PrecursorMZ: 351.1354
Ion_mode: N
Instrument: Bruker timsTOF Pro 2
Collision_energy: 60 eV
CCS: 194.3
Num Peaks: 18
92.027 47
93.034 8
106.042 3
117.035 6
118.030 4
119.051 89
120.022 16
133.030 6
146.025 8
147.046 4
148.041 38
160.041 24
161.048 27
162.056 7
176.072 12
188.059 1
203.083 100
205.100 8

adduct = [M-H]-
formula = C20H20N2O4
smiles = O=C(c1ccc(O)cc1)N1CCN(C(=O)C2COc3ccccc32)CC1
name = 4-[4-(2,3-dihydro-1-benzofuran-3-carbonyl)piperazine-1-carbonyl]phenol
